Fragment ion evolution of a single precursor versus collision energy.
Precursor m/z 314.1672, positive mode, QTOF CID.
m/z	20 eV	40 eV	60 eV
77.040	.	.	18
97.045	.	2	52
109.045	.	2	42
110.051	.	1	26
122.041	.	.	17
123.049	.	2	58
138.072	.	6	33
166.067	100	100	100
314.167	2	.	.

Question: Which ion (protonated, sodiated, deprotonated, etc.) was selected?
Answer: [M+H]+
Question: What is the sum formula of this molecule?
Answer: C18H20FN3O
Question: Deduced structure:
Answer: CN(C)c1ccc(C(=O)N(Cc2ccccn2)C2CC2)c(F)c1
